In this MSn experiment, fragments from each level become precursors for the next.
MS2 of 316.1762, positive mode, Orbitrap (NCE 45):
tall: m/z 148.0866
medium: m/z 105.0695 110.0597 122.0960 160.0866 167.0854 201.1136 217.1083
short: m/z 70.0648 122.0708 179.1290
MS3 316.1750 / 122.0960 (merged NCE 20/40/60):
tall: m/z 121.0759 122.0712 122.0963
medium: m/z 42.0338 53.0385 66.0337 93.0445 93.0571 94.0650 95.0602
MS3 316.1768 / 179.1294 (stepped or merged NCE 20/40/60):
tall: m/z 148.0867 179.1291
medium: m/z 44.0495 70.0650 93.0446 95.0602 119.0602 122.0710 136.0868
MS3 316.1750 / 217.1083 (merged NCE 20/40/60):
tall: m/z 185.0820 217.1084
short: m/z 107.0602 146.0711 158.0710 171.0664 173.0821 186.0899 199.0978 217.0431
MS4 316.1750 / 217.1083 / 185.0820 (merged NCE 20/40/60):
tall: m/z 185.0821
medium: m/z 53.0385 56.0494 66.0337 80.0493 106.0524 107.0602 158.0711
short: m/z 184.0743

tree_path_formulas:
C16H22N5O2+, minus C7H7NO2 gives C9H15N4+
C16H22N5O2+, minus C5H9NO gives C11H13N4O+, minus CH4O gives C10H9N4+
{"adduct": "[M+H]+", "formula": "C16H21N5O2", "smiles": "Cc1ccc(N2CC(N(C)C(=O)Cc3c(C)noc3C)C2)nn1"}
